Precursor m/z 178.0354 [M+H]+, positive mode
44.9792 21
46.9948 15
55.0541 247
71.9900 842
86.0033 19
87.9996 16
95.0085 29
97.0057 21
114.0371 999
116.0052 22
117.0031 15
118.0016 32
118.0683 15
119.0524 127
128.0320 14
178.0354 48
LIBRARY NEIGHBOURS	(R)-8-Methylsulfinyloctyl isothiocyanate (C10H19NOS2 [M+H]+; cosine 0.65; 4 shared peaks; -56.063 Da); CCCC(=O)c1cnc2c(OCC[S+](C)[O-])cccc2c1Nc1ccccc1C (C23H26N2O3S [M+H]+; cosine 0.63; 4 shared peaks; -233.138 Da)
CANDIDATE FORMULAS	C6H11NOS2 (-0.5 ppm), C6H3N5O2 (-3.1 ppm), C5H7NO6 (+4.4 ppm)
FORMULA	C6H11NOS2
FRAGMENTS	119.0524 C5H11OS+; 114.0371 C5H8NS+; 71.9900 C2H2NS+; 55.0541 C4H7+
SMILES	C[S+]([O-])CCCCN=C=S
NAME	4-Methylsulfinylbutyl isothiocyanate
MAIN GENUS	Brassica
INSTRUMENT	Orbitrap ID-X
COLLISION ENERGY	merged NCE 15/20/60
